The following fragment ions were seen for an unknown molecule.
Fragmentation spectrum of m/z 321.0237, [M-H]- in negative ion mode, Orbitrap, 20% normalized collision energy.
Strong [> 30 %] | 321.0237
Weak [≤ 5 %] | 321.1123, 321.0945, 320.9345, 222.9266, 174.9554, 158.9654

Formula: C12H16Cl2N2O2S
Smiles: O=S(=O)(Nc1cc(Cl)cc(Cl)c1)N1CCCCCC1
